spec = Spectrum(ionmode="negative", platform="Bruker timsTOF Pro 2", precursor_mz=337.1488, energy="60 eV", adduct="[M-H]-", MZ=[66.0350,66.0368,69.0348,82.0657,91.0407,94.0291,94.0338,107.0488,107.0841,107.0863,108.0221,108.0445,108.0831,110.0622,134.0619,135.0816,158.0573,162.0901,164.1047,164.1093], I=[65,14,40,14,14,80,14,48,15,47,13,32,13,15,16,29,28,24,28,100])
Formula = C16H20F2N4O2
Name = N-[1-(2,2-difluoroethyl)-1H-pyrazol-4-yl]-2-(furan-2-yl)azepane-1-carboxamide
Smiles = O=C(Nc1cnn(CC(F)F)c1)N1CCCCCC1c1ccco1
